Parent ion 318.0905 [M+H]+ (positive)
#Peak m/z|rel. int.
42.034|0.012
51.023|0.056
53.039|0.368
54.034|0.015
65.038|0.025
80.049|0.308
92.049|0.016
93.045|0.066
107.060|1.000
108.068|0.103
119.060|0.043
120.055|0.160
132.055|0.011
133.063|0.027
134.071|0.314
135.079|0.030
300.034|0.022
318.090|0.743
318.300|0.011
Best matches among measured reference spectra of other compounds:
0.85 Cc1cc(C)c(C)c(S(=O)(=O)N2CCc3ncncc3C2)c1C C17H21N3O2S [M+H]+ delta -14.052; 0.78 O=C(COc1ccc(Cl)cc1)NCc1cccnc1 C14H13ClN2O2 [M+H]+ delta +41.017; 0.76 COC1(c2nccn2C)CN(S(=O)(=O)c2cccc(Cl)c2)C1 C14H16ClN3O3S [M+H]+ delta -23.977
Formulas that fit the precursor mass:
C15H15N3O3S (-0.6 ppm), C8H21ClN5O2PS (-3.1 ppm), C9H21Cl2N5OS (-3.7 ppm); 31 CHNOPSFCl formulas within 5 ppm
Molecular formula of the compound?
C15H15N3O3S
What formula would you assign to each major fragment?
134.071 C7H8N3+, 120.055 C6H6N3+, 108.068 C6H8N2+, 107.060 C6H7N2+, 93.045 C5H5N2+
Key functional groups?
ketone; sulfonamide; benzene ring; pyrimidine
Predicted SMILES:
CC(=O)c1ccc(S(=O)(=O)N2CCc3ncncc3C2)cc1
Which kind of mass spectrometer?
Orbitrap ID-X, MSn scans merged into one pseudo-MS2
CE:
merged NCE 20/40/45/60
